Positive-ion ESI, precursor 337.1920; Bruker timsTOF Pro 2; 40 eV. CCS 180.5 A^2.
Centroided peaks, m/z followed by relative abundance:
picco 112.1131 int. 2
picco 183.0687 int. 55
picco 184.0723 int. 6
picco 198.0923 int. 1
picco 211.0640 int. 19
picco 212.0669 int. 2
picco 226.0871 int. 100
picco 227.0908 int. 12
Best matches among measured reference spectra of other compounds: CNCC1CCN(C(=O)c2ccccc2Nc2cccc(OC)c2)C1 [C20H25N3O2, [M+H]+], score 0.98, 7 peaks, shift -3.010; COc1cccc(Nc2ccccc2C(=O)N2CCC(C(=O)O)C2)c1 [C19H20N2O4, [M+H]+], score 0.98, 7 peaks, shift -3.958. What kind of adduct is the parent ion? [M+H]+. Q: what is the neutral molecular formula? C21H24N2O2. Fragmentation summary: 226.0871 C14H12NO2+; 211.0640 C13H9NO2+; 183.0687 C12H9NO+. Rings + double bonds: 11. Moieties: amide; methoxy; aniline nitrogen; benzene ring; pyrrolidine. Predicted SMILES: COc1cccc(Nc2ccccc2C(=O)N2CCC(C3CC3)C2)c1. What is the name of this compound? N-[2-(3-cyclopropylpyrrolidine-1-carbonyl)phenyl]-3-methoxyaniline.
